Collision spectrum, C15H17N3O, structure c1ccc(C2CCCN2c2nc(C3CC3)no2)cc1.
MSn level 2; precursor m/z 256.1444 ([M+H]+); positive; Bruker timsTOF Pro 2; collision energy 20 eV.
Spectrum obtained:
m/z;intensité [%]
83.0607;9
91.0547;4
105.0338;15
129.0698;2
131.0859;100
146.0967;7
174.0919;43
256.1451;66
CCS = 155.3
